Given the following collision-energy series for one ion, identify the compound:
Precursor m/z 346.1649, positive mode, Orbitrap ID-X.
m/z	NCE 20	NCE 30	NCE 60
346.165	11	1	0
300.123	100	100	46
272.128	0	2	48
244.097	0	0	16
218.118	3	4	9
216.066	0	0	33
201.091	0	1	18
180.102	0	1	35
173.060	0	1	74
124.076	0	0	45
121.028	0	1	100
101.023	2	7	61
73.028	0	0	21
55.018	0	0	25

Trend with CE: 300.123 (C17H18NO4+) dominant early, 121.028 (C7H5O2+) dominant late.
What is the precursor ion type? [M+H]+. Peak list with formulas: 300.123 C17H18NO4+, 272.128 C16H18NO3+, 244.097 C14H14NO3+, 216.066 C12H10NO3+, 201.091 C13H13O2+, 180.102 C10H14NO2+, 173.060 C11H9O2+, 124.076 C7H10NO+. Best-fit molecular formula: C19H23NO5. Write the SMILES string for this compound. CCOC(=O)CCC(=O)N1CCC2(CC1)CC(=O)c1ccccc1O2.
